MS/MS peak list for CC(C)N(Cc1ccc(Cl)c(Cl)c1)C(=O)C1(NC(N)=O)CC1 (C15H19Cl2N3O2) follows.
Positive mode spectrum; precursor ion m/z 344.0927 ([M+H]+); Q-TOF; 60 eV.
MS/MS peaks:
89.0386 9 C7H5+
98.9998 6
99.0557 13 C4H7N2O+
123.0001 29 C7H4Cl+
132.9610 4
158.9768 100 C7H5Cl2+
Ion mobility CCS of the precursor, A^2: 172.4
